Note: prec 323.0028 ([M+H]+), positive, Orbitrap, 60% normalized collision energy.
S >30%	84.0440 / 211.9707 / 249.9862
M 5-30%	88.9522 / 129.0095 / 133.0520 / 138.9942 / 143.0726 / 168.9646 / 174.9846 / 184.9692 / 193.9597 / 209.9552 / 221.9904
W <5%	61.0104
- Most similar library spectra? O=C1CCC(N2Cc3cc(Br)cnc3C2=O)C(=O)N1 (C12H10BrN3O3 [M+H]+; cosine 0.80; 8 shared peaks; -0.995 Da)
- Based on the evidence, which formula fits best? C13H11BrN2O3
- Write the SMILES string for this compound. O=C1CCC(N2Cc3c(Br)cccc3C2=O)C(=O)N1
